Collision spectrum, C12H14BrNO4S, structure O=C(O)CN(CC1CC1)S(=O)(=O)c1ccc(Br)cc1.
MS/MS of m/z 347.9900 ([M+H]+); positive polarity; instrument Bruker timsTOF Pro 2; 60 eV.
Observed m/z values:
154.9497[100%] [C6H4Br+] 76.0311[6%] [C6H4+] 182.9560[6%]
68.0505[2%] [C4H6N+] 74.0149[2%] [C6H2+]
Collision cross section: 168.4
